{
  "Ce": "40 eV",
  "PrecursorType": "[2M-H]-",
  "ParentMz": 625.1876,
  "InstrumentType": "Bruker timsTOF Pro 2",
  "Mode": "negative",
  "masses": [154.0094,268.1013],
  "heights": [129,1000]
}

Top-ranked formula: C14H19NO5S. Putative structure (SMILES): COC1CCN(S(=O)(=O)c2ccc(CC(=O)O)cc2)CC1.
